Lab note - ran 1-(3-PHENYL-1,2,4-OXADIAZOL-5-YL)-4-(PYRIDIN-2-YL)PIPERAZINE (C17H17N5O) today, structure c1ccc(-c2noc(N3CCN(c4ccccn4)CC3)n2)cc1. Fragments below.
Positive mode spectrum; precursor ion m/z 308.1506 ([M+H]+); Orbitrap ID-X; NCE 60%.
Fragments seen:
TALL [over 30%]	77.038 [C6H5+]; 96.044; 121.076 [C7H9N2+]; 145.039 [C8H5N2O+]; 147.091 [C9H11N2+]; 148.086 [C8H10N3+]
MEDIUM [5 to 30%]	42.034 [C2H4N+]; 70.028; 78.033 [C5H4N+]; 94.065; 95.049; 95.060 [C5H7N2+]; 104.049 [C7H6N+]; 105.044 [C6H5N2+]; 119.060 [C7H7N2+]; 120.055 [C6H6N3+]; 132.068 [C8H8N2+]; 133.076 [C8H9N2+]; 145.076 [C9H9N2+]; 190.097 [C10H12N3O+]
